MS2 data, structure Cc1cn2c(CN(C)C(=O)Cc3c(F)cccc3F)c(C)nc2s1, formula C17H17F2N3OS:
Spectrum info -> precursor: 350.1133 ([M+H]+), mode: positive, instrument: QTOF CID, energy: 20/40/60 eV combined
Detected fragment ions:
350.114 ... 100 [C17H18F2N3OS+]
165.049 ... 68
127.036 ... 21 [C7H5F2+]
139.033 ... 9 [C6H7N2S+]
153.049 ... 8 [C7H9N2S+]
151.033 ... 7 [C7H7N2S+]
167.050 ... 6
82.066 ... 3
115.033 ... 3
155.064 ... 3
125.018 ... 2
196.091 ... 2
Ion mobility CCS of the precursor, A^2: 175.8
